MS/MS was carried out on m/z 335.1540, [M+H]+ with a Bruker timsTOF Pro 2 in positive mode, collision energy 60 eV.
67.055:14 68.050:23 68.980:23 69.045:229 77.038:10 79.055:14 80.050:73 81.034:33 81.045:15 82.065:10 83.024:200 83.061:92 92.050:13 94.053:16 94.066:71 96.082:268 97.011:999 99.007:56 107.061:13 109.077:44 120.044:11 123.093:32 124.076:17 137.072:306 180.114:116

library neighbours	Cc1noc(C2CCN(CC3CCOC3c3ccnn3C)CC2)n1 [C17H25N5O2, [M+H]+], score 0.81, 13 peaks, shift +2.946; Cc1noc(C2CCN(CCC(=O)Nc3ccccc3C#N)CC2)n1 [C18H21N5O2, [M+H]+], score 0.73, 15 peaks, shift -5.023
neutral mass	334.1463
candidate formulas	C8H24ClFN8OS (+0.3 ppm), C16H19F5N2 (-0.3 ppm), C16H22N4O2S (+1.1 ppm), C13H24Cl2N6 (+8.3 ppm), C10H22ClF3N6O (-8.5 ppm); 53 CHNOPSFCl formulas within 10 ppm
formula	C16H22N4O2S
precursor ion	C16H23N4O2S+
fragments	180.114 C9H14N3O+, 137.072 C7H9N2O+, 97.011 C5H5S+, 96.082 C6H10N+, 83.061 C4H7N2+, 83.024 C3H3N2O+, 80.050 C5H6N+, 69.045 C3H5N2+
smiles	c1(C2CCN(CC(=O)N(C)Cc3cccs3)CC2)nc(C)no1
